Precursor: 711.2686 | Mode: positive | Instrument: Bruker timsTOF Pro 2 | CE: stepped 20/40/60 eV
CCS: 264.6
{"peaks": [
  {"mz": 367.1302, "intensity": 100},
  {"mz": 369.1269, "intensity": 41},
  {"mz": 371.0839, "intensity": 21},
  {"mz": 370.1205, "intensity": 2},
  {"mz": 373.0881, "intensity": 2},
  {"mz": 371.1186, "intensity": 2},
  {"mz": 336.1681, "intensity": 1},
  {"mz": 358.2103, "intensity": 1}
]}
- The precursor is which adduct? [2M+Na]+
- Exact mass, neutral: 344.1404
- What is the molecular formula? C18H21ClN4O
